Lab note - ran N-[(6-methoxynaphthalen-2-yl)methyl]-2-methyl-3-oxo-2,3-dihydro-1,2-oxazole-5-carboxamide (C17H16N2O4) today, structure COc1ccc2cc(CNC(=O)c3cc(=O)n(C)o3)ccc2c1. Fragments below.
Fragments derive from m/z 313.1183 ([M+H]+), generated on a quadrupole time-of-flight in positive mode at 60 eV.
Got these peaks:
'128.063': 100 [C10H8+]
'171.081': 23 [C12H11O+]
'156.057': 8 [C11H8O+]
'127.055': 4 [C10H7+]
'141.072': 3 [C11H9+]
'115.055': 2 [C9H7+]
'102.047': 2
